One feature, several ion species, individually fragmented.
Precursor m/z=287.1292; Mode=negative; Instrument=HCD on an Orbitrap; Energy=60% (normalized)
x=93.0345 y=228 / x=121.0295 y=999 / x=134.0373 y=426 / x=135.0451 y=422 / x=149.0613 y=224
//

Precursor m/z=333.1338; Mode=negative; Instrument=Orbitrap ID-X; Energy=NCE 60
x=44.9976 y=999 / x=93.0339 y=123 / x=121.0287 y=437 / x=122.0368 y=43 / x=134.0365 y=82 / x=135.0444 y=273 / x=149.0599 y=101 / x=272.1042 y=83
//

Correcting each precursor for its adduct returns 288.1365 from 287.1292 as [M-H]-, 288.1356 from 333.1338 as [M+HCOO]-.
Question: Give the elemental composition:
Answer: C17H20O4
Question: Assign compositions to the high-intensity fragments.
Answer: from the [M+HCOO]- precursor, 272.1042 C16H16O4-, 149.0599 C9H9O2-, 135.0444 C8H7O2-, 121.0287 C7H5O2-, 93.0339 C6H5O-
Question: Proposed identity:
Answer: (R)-3-(3-(3,4-DIMETHOXYPHENYL)-1-HYDROXYPROPYL)PHENOL
Question: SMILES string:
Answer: COc1ccc(CCC(O)c2cccc(O)c2)cc1OC
